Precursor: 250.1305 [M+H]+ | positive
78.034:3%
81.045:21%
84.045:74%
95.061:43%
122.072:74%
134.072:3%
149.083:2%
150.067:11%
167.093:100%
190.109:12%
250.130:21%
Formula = C11H15N5O2
Smiles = O=C1CC(NC(=O)c2cc(C)nc(NC)n2)CN1
Instrument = Bruker timsTOF Pro 2
Collision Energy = stepped 20/40/60 eV
Ccs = 167.0
